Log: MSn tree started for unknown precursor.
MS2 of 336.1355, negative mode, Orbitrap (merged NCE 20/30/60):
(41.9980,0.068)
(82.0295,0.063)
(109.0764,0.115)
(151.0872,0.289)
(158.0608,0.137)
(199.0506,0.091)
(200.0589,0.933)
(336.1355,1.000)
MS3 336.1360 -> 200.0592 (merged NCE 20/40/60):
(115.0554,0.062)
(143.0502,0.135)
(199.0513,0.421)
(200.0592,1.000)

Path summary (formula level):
C19H18N3O3- -(C8H10NO)-> C11H8N2O2-
Precursor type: [M-H]-. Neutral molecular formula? C19H19N3O3. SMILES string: CCC(=NNC(=O)c1c(-c2ccccc2)noc1C)c1ccc(C)o1.
